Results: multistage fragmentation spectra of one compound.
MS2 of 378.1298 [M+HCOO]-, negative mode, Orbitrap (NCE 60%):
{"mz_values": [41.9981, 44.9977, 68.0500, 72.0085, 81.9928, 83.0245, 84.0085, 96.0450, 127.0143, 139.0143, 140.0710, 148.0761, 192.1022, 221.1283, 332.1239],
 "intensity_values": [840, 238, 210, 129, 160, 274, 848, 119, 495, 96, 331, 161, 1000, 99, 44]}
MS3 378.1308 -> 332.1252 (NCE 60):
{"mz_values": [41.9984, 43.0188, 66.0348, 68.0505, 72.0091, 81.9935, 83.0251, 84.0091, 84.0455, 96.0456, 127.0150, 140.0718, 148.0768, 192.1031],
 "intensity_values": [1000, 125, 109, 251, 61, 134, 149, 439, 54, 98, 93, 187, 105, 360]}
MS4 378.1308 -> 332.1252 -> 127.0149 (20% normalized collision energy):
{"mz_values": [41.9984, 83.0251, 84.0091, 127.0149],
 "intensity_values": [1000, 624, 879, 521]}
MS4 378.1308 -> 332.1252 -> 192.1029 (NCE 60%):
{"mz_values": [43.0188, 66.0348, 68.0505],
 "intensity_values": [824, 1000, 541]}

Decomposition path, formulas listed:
C17H20N3O7- -(CH2O2)-> C16H18N3O5- -(C12H15NO2)-> C4H3N2O3-
C17H20N3O7- -(CH2O2)-> C16H18N3O5- -(C5H4N2O3)-> C11H14NO2-
{"formula": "C16H19N3O5", "smiles": "O=C(NC1C2CN(C(=O)c3coc(=O)[nH]3)CC21)C1CC2CCC1O2"}
